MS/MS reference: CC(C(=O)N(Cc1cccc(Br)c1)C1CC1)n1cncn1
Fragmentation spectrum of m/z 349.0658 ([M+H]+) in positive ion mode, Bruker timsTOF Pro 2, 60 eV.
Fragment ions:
78.0475	4
89.0393	28
90.0471	43
103.0547	7
104.0626	35
115.0548	5
116.0624	8
117.0701	3
168.9651	100
182.9809	4
221.9927	2
